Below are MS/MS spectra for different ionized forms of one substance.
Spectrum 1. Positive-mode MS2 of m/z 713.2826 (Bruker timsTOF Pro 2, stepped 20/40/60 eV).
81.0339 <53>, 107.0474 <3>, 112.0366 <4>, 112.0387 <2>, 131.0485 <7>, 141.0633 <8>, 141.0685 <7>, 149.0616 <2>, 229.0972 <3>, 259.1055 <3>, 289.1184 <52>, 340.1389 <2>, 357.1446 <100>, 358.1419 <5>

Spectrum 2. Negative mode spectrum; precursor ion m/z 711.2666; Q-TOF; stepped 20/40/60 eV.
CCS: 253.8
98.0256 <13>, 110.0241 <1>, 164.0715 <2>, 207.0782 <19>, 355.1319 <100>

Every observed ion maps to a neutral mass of 356.1377 from 713.2826 as [2M+H]+; 356.1369 from 711.2666 as [2M-H]-.
1. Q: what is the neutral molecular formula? C19H20N2O5
2. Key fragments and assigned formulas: from the [2M-H]- precursor, 355.1319 C19H19N2O5-, 207.0782 C10H11N2O3-, 98.0256 C4H4NO2-
3. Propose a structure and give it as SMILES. O=C(O)CC(NC(=O)C1CC(=O)N(Cc2ccco2)C1)c1ccccc1
